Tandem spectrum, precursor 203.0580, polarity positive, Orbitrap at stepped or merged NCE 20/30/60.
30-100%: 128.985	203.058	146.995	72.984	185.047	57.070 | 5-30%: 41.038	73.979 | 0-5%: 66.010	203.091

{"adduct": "[M+H]+", "neutral_mass": "202.0509", "formula": "C8H11ClN2O2", "fragments": "185.047 C8H10ClN2O+; 146.995 C4H4ClN2O2+; 128.985 C4H2ClN2O+", "neutral_losses": "H2O (water) to 185.047", "diagnostic_ions": "57.070 = butyl cation", "groups": "carboxylic acid, pyrazole, aryl chloride", "smiles": "CCC(C)n1cc(Cl)c(C(=O)O)n1"}
